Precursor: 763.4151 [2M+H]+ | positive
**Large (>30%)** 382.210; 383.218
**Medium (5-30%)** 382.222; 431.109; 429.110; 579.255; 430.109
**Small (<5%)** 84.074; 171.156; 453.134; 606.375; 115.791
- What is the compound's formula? C22H27N3O3
- MS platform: Bruker timsTOF Pro 2
- CE: stepped 20/40/60 eV
- Collision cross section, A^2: 271.9
